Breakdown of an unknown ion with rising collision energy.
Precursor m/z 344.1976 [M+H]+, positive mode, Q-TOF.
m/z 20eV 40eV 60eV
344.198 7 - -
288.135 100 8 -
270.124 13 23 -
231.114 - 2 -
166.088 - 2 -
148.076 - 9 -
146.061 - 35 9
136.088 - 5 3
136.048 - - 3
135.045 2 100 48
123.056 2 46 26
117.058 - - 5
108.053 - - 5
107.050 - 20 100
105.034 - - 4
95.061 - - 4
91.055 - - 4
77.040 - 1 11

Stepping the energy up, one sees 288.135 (C15H18N3O3+) lose its lead to 107.050 (C7H7O+).
Question: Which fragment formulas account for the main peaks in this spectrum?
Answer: 288.135 C15H18N3O3+; 270.124 C15H16N3O2+; 146.061 C9H8NO+; 135.045 C8H7O2+; 123.056 C6H7N2O+; 107.050 C7H7O+; 77.040 C6H5+
Question: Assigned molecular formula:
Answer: C19H25N3O3
Question: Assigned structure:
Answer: CCc1c(C(=O)N(C)Cc2ccc(C(=O)O)cc2)cnn1C(C)(C)C
